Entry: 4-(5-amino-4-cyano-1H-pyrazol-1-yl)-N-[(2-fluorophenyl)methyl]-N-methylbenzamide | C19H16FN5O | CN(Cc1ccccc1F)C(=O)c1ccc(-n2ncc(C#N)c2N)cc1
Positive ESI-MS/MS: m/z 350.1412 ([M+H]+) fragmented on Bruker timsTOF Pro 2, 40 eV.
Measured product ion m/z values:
83.030 6
109.045 100
156.057 2
211.062 10
224.093 2
CCS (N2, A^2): 189.1
